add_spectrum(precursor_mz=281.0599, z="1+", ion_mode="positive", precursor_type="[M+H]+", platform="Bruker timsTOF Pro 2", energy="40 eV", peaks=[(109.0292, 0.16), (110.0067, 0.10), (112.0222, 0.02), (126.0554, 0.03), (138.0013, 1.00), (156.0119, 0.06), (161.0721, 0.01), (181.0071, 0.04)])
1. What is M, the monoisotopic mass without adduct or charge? 280.0518
2. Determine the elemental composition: C12H12N2O4S
3. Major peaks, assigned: 181.0071 C7H5N2O2S+; 156.0119 C6H6NO2S+; 138.0013 C6H4NOS+; 110.0067 C5H4NS+; 109.0292 C6H5O2+
4. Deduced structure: c1(C(=O)O)csc(CCNC(=O)c2ccc(C)o2)n1
